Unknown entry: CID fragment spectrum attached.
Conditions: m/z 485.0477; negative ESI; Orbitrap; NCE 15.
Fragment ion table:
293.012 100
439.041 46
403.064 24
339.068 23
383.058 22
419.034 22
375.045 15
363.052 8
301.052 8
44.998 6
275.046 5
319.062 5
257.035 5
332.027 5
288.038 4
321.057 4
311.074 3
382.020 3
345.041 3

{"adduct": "[M+HCOO]-", "neutral_mass": "440.0499", "precursor_ion": "C19H13ClF3N4O6-", "fragments": "439.041 C18H11ClF3N4O4-; 419.034 C18H10ClF2N4O4-; 403.064 C18H10F3N4O4-; 44.998 CHO2-", "neutral_losses": "CH2O2 (formic acid from the adduct) to 439.041", "formula": "C18H12ClF3N4O4", "rdbe": "13", "class": "Organoheterocyclic compounds > Quinolines and derivatives > Quinoline carboxylic acids", "groups": "carboxylic acid, alcohol, aniline nitrogen, benzene ring, pyridine, aryl fluoride, aryl chloride", "name": "Delafloxacin", "smiles": "Nc1nc(-n2cc(C(=O)O)c(=O)c3cc(F)c(N4CC(O)C4)c(Cl)c32)c(F)cc1F"}
